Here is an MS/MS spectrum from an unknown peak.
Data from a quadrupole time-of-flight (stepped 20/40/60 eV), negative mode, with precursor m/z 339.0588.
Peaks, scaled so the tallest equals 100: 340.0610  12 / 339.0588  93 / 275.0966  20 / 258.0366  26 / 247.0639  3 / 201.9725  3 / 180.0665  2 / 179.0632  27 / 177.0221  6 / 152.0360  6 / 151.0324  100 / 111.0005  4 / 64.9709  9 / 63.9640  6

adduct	[M-H]-
formula	C15H17ClN2O3S
name	N-[(4-chlorophenyl)(cyclobutyl)methyl]-1-(1,2-oxazol-3-yl)methanesulfonamide
smiles	O=S(=O)(Cc1ccon1)NC(c1ccc(Cl)cc1)C1CCC1
